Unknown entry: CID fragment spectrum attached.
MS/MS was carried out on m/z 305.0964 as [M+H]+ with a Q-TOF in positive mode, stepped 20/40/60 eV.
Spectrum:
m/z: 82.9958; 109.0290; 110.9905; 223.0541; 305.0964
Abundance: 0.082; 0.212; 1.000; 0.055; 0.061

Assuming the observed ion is [M+H]+, M is 305.0964 - 1.0073 = 304.0891 Da.
60 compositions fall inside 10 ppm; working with C15H16N2O3S (+3.2 ppm; RDBE 9).
Assign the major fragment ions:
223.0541 C10H11N2O2S+, loss of C5H6O
110.9905 C5H3OS+, loss of C10H14N2O2
109.0290 C6H5O2+, loss of C9H12N2OS
82.9958 C4H3S+, loss of C11H14N2O3
Candidate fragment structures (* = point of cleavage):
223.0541 *C(=O)N1CCN(C(=O)c2ccsc2)CC1
110.9905 *C(=O)c1ccsc1
109.0290 *C(=O)c1ccc(C)o1
82.9958 *c1ccsc1
Everything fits 1-(5-methylfuran-2-carbonyl)-4-(thiophene-3-carbonyl)piperazine, C15H16N2O3S, SMILES c1(C(=O)N2CCN(C(=O)c3ccc(C)o3)CC2)ccsc1.
